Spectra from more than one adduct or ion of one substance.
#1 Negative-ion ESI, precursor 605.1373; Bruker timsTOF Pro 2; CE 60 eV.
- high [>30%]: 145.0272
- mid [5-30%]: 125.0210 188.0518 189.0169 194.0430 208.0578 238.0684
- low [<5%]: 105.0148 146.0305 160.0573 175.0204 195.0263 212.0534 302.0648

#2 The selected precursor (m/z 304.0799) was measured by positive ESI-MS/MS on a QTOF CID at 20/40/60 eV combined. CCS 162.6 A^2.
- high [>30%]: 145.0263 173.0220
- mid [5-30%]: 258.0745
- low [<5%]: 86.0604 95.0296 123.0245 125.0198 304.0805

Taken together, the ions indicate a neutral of 303.0723 from 605.1373 as [2M-H]-, 303.0726 from 304.0799 as [M+H]+.
Chemical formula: C13H12F3NO4
Main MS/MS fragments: from the [2M-H]- precursor, 238.0684 C12H10F2NO2-, 208.0578 C11H8F2NO-, 188.0518 C11H7FNO-, 145.0272 C7H4F3-, 125.0210 C7H3F2-
Canonical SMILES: O=C(O)C1COCCN1C(=O)c1ccc(C(F)F)cc1F
